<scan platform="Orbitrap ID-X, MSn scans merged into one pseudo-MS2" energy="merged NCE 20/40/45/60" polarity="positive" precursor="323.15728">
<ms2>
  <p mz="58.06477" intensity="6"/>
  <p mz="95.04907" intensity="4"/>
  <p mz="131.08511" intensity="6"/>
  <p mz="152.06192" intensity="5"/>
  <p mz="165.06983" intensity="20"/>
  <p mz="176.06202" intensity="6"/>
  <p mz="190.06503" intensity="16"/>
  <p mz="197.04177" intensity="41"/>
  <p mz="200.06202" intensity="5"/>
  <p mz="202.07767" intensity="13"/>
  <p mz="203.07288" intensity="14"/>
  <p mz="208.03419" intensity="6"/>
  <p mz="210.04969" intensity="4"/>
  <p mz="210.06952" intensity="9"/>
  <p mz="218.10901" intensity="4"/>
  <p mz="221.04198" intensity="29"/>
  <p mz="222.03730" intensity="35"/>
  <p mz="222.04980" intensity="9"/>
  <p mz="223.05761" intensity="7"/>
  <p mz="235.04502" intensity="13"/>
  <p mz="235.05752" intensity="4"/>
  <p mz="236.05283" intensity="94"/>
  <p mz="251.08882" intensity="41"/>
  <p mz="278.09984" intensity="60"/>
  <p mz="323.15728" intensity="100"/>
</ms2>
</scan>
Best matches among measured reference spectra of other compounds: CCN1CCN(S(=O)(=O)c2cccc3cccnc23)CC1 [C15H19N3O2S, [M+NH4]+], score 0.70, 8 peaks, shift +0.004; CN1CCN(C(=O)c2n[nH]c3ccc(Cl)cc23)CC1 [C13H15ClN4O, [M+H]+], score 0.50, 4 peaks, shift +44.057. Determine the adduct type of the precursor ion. [M+H]+. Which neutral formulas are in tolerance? C12H18N8O3 (-0.6 ppm), C20H22N2S (-1.1 ppm), C17H20F2N2O2 (+2.2 ppm), C11H22N4O7 (+3.6 ppm); 22 CHNOPSFCl formulas within 5 ppm. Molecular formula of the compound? C20H22N2S. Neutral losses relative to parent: C2H7N (dimethylamine or ethylamine) to 278.09984. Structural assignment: CN(C)CCCC1c2ccccc2Sc2ccccc2C1C#N.
